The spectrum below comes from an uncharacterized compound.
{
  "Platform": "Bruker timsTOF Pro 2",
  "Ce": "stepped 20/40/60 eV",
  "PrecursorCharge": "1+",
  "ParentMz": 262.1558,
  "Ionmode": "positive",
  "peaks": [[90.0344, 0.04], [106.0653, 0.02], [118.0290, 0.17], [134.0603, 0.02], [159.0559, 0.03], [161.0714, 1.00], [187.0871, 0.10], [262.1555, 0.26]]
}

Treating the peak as [M+H]+ leaves a neutral of 262.1558 - 1.0073 = 261.1485 Da.
9 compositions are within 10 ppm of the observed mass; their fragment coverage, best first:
C14H19N3O2 +3.1 ppm, 100%
C7H16FN9O +9.0 ppm, 85%
C9H20ClN7 +6.3 ppm, 10%
C7H19N9S +0.4 ppm, 2%
Going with C14H19N3O2 here - most fragments fit it, +3.1 ppm off, RDBE 7.
Here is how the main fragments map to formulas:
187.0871 C11H11N2O+, loss of C3H9NO
161.0714 C9H9N2O+, loss of C5H11NO
159.0559 C9H7N2O+, loss of C5H13NO
118.0290 C7H4NO+, loss of C7H16N2O
90.0344 C6H4N+, loss of C8H16N2O2
Here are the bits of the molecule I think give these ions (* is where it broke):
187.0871 *CCN(CC*)c1nccc2occc12
118.0290 *c1nccc2occc12
Compound: OCCCN1CCN(c2nccc3occc23)CC1; Formula: C14H19N3O2
